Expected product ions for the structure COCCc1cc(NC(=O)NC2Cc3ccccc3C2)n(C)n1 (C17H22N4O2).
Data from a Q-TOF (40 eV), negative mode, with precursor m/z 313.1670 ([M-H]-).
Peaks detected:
Mz 94.041 Int 5 C4H4N3-
Mz 139.075 Int 100
Mz 152.083 Int 16 C7H10N3O-
Mz 154.099 Int 93 C7H12N3O-
Ion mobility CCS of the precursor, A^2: 189.7
